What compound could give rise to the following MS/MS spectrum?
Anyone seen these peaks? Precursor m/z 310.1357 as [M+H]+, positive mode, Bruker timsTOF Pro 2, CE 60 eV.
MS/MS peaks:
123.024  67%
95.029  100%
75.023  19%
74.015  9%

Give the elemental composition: C18H16FN3O. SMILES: c1(C)cnn(-c2ccc(C)cc2NC(=O)c2ccccc2F)c1. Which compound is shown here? 2-fluoro-N-[5-methyl-2-(4-methyl-1H-pyrazol-1-yl)phenyl]benzamide.
